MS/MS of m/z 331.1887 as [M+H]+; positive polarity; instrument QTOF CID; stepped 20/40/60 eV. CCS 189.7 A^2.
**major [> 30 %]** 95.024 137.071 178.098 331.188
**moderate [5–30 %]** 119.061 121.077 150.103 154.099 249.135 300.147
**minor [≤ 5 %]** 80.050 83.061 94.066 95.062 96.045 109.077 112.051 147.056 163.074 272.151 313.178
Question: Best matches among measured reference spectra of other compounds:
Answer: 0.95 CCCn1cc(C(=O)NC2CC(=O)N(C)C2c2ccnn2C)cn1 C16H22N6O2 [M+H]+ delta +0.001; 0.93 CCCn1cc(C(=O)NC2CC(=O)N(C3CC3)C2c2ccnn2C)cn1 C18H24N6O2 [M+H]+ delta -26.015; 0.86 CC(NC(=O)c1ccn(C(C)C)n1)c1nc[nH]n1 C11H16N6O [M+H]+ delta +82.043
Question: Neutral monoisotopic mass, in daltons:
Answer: 330.1804
Question: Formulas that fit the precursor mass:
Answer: C15H27ClN4O2 (-2.5 ppm), C16H22N6O2 (+3.0 ppm), C18H28F2OS (-4.5 ppm), C13H26ClF3N4 (+4.9 ppm), C9H27FN8S2 (+9.1 ppm); 36 CHNOPSFCl formulas within 10 ppm
Question: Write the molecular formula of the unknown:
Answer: C16H22N6O2
Question: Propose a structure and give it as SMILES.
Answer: CC(C)n1cc(C(=O)NC2CC(=O)N(C)C2c2ccnn2C)cn1
